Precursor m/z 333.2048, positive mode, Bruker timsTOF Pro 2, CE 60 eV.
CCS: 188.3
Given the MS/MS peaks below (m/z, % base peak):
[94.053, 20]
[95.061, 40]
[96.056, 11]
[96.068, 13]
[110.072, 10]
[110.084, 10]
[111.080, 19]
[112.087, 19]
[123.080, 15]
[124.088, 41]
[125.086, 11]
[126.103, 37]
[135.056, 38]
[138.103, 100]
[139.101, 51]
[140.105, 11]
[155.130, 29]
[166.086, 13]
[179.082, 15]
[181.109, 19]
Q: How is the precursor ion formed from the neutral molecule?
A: [M+H]+
Q: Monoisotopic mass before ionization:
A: 332.1961
Q: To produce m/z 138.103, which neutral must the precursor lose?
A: C9H13N3O2
Q: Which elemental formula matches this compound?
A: C16H24N6O2
Q: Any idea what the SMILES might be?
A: CC1Cc2c(C(=O)NCc3cnc(N(C)C)n3C)n[nH]c2C(C)O1
